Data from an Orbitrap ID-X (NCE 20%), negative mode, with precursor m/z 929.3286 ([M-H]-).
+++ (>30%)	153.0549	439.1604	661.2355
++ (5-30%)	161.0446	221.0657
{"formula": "C42H58O23", "precursor_ion": "C42H57O23-", "fragments": "221.0657 C8H13O7-; 161.0446 C6H9O5-", "smiles": "CC(=O)OCC1OC(OC(CC(=O)OCc2ccc(OC3OC(CO)C(O)C(O)C3O)cc2)(CC(C)C)C(=O)OCc2ccc(OC3OC(CO)C(O)C(O)C3O)cc2)C(O)C(O)C1O", "name": "Gymnoside III"}
